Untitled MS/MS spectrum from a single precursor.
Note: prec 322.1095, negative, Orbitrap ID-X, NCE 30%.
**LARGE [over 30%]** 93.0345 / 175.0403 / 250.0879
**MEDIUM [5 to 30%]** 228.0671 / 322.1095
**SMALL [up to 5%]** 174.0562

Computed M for [M-H]-: 322.1095 + 1.0073 = 323.1168
Searched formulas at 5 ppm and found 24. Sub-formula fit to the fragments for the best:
C14H20F3NO2S +0.3 ppm, 99%
C19H17NO4 +3.2 ppm, 100%
C9H15F2N7O4 +4.4 ppm, 100%
Rather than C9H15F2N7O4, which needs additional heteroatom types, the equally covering C19H17NO4 is selected (+3.2 ppm, RDBE 12).
Annotated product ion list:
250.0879 C16H12NO2-, loss of C3H4O2
228.0671 C13H10NO3-, loss of C6H6O
174.0562 C10H8NO2-, loss of C9H8O2
93.0345 C6H5O-, loss of C13H11NO3
Best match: N-(4-methyl-2-oxo-2H-chromen-7-yl)-2-phenoxypropanamide (C19H17NO4), SMILES Cc1cc(=O)oc2cc(NC(=O)C(C)Oc3ccccc3)ccc12
